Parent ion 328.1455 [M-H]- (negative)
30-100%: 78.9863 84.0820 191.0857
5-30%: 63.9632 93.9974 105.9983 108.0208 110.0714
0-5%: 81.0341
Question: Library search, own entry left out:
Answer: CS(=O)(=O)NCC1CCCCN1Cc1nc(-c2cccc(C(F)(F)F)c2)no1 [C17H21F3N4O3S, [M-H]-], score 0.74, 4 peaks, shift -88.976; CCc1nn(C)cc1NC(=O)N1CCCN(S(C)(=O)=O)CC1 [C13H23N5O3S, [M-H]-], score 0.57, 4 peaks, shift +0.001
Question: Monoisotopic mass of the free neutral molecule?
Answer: 329.1522
Question: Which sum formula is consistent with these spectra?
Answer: C13H23N5O3S
Question: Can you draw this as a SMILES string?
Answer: CCn1cc(NC(=O)N(C)C2CCN(S(C)(=O)=O)CC2)cn1
Question: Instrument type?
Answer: Bruker timsTOF Pro 2
Question: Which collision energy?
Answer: 40 eV
Question: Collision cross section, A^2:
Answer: 182.7
